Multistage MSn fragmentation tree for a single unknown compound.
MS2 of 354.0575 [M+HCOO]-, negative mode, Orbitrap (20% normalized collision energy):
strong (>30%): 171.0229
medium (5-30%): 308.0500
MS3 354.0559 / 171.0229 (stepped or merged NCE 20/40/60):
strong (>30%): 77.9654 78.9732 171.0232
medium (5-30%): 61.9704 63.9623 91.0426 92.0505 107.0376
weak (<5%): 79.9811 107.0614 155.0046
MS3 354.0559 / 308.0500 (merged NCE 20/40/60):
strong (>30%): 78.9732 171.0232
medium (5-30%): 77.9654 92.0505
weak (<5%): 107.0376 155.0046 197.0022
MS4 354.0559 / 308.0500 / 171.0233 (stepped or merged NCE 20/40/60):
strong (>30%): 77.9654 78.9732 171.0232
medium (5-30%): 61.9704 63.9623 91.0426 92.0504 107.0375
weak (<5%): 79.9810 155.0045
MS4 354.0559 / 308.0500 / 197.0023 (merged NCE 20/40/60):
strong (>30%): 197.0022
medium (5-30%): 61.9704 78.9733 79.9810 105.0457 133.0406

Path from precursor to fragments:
C14H13FN3O5S-, minus C8H6FNO3 gives C6H7N2O2S-
C14H13FN3O5S-, minus CH2O2 gives C13H11FN3O3S-, minus C7H4FNO gives C6H7N2O2S-
C14H13FN3O5S-, minus CH2O2 gives C13H11FN3O3S-, minus C6H6FN gives C7H5N2O3S-
FORMULA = C13H12FN3O3S
SMILES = NS(=O)(=O)c1ccc(NC(=O)Nc2ccc(F)cc2)cc1
